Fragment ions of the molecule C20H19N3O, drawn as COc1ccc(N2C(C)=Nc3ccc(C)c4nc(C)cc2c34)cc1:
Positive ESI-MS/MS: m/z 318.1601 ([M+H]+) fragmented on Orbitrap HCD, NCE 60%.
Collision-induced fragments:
minor (below 5%): 286.1330 [C19H16N3+]. intermediate (5-30%): 170.0838 [C11H10N2+], 210.1024 [C13H12N3+], 248.1174, 275.1412, 303.1362 [C19H17N3O+], 318.1598 [C20H20N3O+]. dominant (above 30% of base peak): 197.0942 [C12H11N3+], 274.1333 [C18H16N3+].
